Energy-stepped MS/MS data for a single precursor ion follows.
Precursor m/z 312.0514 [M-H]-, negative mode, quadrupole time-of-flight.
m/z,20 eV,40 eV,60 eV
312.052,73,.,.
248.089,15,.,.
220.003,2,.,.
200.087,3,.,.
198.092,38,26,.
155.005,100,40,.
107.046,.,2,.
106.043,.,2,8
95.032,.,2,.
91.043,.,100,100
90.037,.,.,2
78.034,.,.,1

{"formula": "C14H13F2NO3S", "smiles": "c1(OC(F)F)cccc(CS(=O)(=O)Cc2ccncc2)c1"}
